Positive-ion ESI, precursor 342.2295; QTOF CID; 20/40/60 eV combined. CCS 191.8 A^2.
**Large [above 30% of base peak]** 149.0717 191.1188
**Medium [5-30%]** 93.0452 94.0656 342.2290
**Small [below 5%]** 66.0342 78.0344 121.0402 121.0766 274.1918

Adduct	[M+H]+
Formula	C19H27N5O
Smiles	CCN(c1ccc(C(=O)N2CCCC2Cn2cccn2)cn1)C(C)C
